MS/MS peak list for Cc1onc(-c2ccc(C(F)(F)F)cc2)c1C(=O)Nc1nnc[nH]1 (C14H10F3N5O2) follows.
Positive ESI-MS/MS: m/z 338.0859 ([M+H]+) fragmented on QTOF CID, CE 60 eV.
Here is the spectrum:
strong (>30%): 145.026 184.037 212.032
medium (5-30%): 85.051 95.029 134.040 157.026 164.031
weak (<5%): 93.058 111.030 153.038 159.041 165.038 172.036 192.027 210.041
Ion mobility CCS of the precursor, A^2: 175.5
